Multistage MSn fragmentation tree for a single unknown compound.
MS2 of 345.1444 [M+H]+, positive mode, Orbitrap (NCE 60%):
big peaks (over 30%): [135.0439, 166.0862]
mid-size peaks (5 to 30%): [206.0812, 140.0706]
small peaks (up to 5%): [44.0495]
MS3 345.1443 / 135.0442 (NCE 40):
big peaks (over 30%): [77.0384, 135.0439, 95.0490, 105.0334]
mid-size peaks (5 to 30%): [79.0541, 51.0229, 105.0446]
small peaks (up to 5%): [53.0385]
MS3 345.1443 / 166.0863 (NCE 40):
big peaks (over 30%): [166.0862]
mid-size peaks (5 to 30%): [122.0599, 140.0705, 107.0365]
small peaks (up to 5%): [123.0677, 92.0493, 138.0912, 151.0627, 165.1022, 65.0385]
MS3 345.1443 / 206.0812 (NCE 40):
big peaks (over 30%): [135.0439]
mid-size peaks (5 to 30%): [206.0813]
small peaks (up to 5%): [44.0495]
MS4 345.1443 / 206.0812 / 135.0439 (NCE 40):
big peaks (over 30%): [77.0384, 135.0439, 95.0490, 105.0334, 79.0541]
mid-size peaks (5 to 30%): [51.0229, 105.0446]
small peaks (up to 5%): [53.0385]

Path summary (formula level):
C18H21N2O5+, minus C10H14N2O3 gives C8H7O2+
C18H21N2O5+, minus C9H9NO3 gives C9H12NO2+
C18H21N2O5+, minus C7H9NO2 gives C11H12NO3+, minus C3H5NO gives C8H7O2+
Formula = C18H20N2O5
Smiles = COc1cc(C)n(CCNC(=O)Cc2ccc3c(c2)OCO3)c(=O)c1
